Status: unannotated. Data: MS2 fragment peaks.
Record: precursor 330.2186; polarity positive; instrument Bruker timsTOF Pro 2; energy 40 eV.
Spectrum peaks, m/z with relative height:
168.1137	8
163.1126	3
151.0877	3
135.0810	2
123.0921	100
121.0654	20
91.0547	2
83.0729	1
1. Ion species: [M+H]+
2. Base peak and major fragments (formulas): 168.1137 C8H14N3O+; 151.0877 C8H11N2O+; 123.0921 C7H11N2+; 121.0654 C8H9O+
3. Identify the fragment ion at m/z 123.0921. C7H11N2+
4. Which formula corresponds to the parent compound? C19H27N3O2
5. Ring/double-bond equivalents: 8
6. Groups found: amide; methoxy; benzene ring; pyrazole
7. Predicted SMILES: O=C(NC(C)(C)Cc1cccc(OC)c1)C(C)c1c(C)n[nH]c1C
